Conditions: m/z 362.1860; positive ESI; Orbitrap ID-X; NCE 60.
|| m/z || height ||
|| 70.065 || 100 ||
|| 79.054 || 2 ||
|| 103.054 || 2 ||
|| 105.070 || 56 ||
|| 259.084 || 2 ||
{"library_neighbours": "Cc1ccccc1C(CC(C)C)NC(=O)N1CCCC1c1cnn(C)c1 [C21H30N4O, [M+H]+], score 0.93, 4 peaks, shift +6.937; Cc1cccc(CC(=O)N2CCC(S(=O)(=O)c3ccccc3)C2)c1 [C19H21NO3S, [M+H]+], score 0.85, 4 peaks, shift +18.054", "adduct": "[M+H]+", "neutral_mass": "361.1790", "formula": "C22H23N3O2", "diagnostic_ions": "70.065 = pyrrolinium (proline/pyrrolidine immonium)", "groups": "amide, benzene ring, pyrrolidine", "smiles": "Cc1cccc(-c2noc(C3CCCN3C(=O)C(C)c3ccccc3)n2)c1", "name": "1-{2-[3-(3-METHYLPHENYL)-1,2,4-OXADIAZOL-5-YL]PYRROLIDIN-1-YL}-2-PHENYLPROPAN-1-ONE"}
